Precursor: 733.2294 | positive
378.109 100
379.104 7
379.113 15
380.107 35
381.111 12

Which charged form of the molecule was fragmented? [2M+Na]+. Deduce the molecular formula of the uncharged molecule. C17H22ClNO5. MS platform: Bruker timsTOF Pro 2. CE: 40 eV. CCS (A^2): 254.2.
